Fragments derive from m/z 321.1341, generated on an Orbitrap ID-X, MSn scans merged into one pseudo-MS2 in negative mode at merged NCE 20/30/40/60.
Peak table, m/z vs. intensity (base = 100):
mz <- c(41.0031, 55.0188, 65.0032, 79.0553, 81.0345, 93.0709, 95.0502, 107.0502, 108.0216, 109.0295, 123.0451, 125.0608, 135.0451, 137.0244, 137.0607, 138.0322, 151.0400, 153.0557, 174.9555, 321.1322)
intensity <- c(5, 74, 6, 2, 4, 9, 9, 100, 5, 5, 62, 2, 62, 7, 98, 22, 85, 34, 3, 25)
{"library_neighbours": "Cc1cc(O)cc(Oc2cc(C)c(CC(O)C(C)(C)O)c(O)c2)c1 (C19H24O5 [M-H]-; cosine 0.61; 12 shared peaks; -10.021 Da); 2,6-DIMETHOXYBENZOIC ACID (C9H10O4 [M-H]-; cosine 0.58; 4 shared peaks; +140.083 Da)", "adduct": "[M-H]-", "formula": "C17H22O6", "precursor_ion": "C17H21O6-", "fragments": "151.0400 C8H7O3-; 137.0607 C8H9O2-; 123.0451 C7H7O2-; 107.0502 C7H7O-; 55.0188 C3H3O-", "class": "Xylenes", "name": "4,6-dihydroxy-3-(3-hydroxy-2,5-dimethylphenoxy)-5-methoxy-2,5-dimethylcyclohex-2-en-1-one", "smiles": "COC1(C)C(O)C(=O)C(C)=C(Oc2cc(C)cc(O)c2C)C1O"}
